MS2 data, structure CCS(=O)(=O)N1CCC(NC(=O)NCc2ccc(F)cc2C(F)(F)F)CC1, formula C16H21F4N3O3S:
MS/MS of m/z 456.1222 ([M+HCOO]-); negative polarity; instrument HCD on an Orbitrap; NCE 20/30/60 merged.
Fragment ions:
ABUNDANT (30-100%): [44.9977; 93.0010 [C2H5O2S-]; 191.0852 [C7H15N2O2S-]; 217.0644; 410.1163 [C16H20F4N3O3S-]]
LESS ABUNDANT (5-30%): [63.9619 [O2S-]; 108.0120 [C2H6NO2S-]; 145.0263; 163.0168; 163.0537; 192.0434; 235.0749; 289.0960; 390.1099 [C16H19F3N3O3S-]; 456.1219]
LOW ABUNDANCE (0-5%): [218.0228]
